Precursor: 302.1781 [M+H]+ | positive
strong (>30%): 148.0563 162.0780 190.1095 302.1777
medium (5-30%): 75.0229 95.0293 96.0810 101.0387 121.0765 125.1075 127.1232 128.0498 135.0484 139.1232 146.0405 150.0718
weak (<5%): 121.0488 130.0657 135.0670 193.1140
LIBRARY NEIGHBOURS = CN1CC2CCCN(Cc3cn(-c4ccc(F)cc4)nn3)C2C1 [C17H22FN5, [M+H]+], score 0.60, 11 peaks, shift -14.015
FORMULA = C16H20FN5
SMILES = CN1CC2CN(Cc3cn(-c4ccc(F)cc4)nn3)CC2C1
INSTRUMENT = Bruker timsTOF Pro 2
COLLISION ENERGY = 20/40/60 eV combined
CCS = 170.9
